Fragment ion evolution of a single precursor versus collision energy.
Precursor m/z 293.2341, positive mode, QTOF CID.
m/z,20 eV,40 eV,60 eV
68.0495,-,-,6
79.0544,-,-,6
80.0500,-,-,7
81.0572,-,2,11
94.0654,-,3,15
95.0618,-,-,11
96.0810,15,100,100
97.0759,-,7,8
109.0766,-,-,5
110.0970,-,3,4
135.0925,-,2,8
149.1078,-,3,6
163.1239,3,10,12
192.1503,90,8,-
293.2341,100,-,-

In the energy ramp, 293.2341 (C16H29N4O+) starts as the base peak and 96.0810 (C6H10N+) ends as it.
- How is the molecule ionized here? [M+H]+
- Which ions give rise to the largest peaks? 192.1503 C11H18N3+; 163.1239 C10H15N2+; 96.0810 C6H10N+; 95.0618 C5H7N2+; 94.0654 C6H8N+; 81.0572 C5H7N+
- Determine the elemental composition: C16H28N4O
- Assigned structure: CC(C)NC(=O)CCN1CCC(Cc2nccn2C)CC1
- Compound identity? 3-{4-[(1-methyl-1H-imidazol-2-yl)methyl]piperidin-1-yl}-N-(propan-2-yl)propanamide
